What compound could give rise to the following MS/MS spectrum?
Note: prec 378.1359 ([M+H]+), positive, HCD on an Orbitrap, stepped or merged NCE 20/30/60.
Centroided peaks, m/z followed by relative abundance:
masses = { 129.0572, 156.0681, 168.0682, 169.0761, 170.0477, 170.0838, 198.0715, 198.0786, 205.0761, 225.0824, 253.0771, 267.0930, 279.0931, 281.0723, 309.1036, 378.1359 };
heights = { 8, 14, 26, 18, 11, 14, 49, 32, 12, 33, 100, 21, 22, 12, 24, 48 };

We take [M+H]+, so the intact neutral weighs 378.1359 - 1.0073 = 377.1286 Da.
53 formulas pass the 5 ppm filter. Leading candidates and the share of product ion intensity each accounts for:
C20H16FN5O2 -0.5 ppm, 100%
C11H18F2N9O2P -0.8 ppm, 100%
C12H18ClF2N9O -1.2 ppm, 96%
C17H17F2N5O3 -3.5 ppm, 92%
Equal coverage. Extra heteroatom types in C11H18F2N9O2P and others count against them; C20H16FN5O2 stands (-0.5 ppm, RDBE 15).
Main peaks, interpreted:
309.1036 C18H14FN2O2+, loss of C2H3N3
281.0723 C16H10FN2O2+, loss of C4H7N3
279.0931 C17H12FN2O+, loss of C3H5N3O
267.0930 C16H12FN2O+, loss of C4H5N3O
253.0771 C15H10FN2O+, loss of C5H7N3O
225.0824 C14H10FN2+, loss of C6H7N3O2
205.0761 C14H9N2+, loss of C6H8FN3O2
169.0761 C11H9N2+, loss of C9H8FN3O2
The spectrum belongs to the C20H16FN5O2 compound c1nccc2c(Oc3ccc(F)cc3)ccc(NC(=O)CCn3ccnn3)c12.
